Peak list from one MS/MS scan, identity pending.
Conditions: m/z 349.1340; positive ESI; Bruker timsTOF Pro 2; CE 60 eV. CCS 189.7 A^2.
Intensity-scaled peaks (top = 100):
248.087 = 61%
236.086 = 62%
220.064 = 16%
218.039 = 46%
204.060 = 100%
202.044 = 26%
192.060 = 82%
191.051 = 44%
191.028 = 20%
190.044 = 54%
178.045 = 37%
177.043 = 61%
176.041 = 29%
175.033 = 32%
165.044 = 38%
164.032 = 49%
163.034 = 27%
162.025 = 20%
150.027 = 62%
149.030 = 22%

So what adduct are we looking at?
[M+H]+
Based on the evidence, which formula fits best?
C16H20N4O3S
Structure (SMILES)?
CCC(=O)NCC(=O)Nc1ccc2nc(N3CCOCC3)sc2c1
